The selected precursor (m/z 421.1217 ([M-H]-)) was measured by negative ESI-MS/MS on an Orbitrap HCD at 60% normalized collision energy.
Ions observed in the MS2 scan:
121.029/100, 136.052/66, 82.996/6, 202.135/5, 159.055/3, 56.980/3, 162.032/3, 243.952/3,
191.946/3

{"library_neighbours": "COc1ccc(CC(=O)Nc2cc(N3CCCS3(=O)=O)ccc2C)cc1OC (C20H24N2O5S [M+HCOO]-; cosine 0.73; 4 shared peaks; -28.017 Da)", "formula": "C23H22N2O4S", "fragments": "159.055 C9H7N2O-; 136.052 C8H8O2-; 121.029 C7H5O2-; 82.996 C4H3S-", "groups": "amide; methoxy; benzene ring; thiophene", "smiles": "COc1ccc(CC(=O)Nc2ccc3c(c2)N(C(=O)c2cccs2)CC3)cc1OC"}
